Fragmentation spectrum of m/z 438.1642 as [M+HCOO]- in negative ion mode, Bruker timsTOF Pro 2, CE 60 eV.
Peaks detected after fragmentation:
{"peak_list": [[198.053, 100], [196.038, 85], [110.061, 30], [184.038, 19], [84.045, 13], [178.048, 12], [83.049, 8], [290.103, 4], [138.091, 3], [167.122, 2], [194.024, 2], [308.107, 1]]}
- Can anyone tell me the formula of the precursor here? C21H23F3N3O4-
- Label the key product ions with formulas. 198.053 C10H7F3N-; 196.038 C10H5F3N-; 184.038 C9H5F3N-; 110.061 C6H8NO-; 84.045 C4H6NO-
- Peak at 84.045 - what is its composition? C4H6NO-
- what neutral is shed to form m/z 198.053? C11H16N2O4
- Formula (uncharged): C20H22F3N3O2
- What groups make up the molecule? amide, benzene ring, indole, piperidine, trifluoromethyl
- What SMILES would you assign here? Cn1c(C(=O)N2CCC(NC(=O)C3CC3)CC2)cc2cc(C(F)(F)F)ccc21
